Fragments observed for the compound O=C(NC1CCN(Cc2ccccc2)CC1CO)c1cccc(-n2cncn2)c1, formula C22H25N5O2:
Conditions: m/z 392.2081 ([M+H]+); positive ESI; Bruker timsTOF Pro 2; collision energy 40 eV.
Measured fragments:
strong (>30%): 91.055 [C7H7+]
medium (5-30%): 112.076 [C6H10NO+] 134.097 [C9H12N+] 172.051 [C9H6N3O+] 204.139 [C13H18NO+]
weak (<5%): 96.081 [C6H10N+] 255.125 [C14H15N4O+] 392.209 [C22H26N5O2+]
